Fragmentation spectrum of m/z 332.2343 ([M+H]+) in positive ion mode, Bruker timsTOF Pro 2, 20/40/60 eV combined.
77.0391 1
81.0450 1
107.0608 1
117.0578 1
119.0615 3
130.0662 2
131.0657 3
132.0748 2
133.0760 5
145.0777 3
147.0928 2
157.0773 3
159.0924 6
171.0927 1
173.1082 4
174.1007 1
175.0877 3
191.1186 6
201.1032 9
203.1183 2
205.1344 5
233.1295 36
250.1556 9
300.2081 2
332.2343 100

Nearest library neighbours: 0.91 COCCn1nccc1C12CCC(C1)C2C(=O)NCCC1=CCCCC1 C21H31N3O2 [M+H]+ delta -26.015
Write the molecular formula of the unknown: C19H29N3O2
What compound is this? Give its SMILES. CCC1(CNC(=O)C2C3CCC2(c2ccnn2CCOC)C3)CC1
